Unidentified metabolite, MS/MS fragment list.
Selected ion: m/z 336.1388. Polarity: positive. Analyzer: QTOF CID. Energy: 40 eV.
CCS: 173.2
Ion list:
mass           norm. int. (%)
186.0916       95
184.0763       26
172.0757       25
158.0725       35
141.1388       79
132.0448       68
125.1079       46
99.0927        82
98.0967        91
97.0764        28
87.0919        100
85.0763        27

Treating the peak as [M+H]+ leaves a neutral of 336.1388 - 1.0073 = 335.1315 Da.
Formula: C16H21N3O3S, +3.5 ppm, RDBE 8 (one of 57 candidates at 10 ppm).
Diagnostic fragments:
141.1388 C8H17N2+, loss of C8H5NO3S
132.0448 C8H6NO+, loss of C8H16N2O2S
99.0927 C5H11N2+, loss of C11H11NO3S
98.0967 C6H12N+, loss of C10H10N2O3S
87.0919 C4H11N2+, loss of C12H11NO3S
Fragment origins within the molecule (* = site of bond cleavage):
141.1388 *N1CCN(CC2CC2)CC1
132.0448 *Cc1noc2ccccc12
99.0927 *CN1CCN(*)CC1
87.0919 *N1CCN(*)CC1
These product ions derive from O=S(=O)(Cc1noc2ccccc12)N1CCN(CC2CC2)CC1, molecular formula C16H21N3O3S.
